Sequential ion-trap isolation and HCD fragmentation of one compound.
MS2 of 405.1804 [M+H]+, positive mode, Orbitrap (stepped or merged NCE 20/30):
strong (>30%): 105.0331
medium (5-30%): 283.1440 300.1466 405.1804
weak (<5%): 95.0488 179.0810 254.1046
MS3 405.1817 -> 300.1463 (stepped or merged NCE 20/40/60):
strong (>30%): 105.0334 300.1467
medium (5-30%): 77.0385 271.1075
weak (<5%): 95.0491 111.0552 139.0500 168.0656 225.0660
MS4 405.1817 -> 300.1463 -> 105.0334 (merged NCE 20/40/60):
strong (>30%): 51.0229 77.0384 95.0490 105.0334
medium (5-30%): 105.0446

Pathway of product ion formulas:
C24H25N2O4+ -(C7H5O)-> C17H20N2O3+ -(C10H15N2O2)-> C7H5O+
Question: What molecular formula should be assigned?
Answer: C24H24N2O4
Question: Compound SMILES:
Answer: CCOc1cc(NC(=O)c2ccccc2)c(OCC)cc1NC(=O)c1ccccc1
